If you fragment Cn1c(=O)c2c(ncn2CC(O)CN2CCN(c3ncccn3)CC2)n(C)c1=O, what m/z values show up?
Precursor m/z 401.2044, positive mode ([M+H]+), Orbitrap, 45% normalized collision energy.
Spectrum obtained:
100.0756	27	C5H10NO+
122.0711	100	C6H8N3+
148.0869	32	C8H10N3+
150.1025	14	C8H12N3+
162.0661	4	C8H8N3O+
177.1136	8	C9H13N4+
198.0874	6
203.1293	9	C11H15N4+
219.0879	10	C10H11N4O2+
221.1399	27	C11H17N4O+
237.0984	10	C10H13N4O3+
280.1409	4	C12H18N5O3+
